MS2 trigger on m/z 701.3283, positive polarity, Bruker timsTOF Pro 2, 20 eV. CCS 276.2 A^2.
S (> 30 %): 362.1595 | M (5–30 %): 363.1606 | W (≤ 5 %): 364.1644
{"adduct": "[2M+Na]+", "neutral_mass": "339.1695", "formula": "C18H21N5O2", "fragments": "362.1595 C18H21N5NaO2+"}
